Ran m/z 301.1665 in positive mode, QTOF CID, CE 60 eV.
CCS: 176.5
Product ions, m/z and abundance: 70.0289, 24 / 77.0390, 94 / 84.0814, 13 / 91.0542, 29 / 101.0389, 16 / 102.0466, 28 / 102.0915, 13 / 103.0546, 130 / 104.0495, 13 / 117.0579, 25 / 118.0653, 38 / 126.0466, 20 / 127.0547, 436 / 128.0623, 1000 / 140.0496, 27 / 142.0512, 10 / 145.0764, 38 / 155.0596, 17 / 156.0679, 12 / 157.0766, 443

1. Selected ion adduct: [M+H]+
2. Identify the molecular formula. C16H20N4O2
3. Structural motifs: urea, benzene ring, morpholine, pyrazole
4. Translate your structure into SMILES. CC1CN(C(=O)NCc2ccc(-c3ccn[nH]3)cc2)CCO1
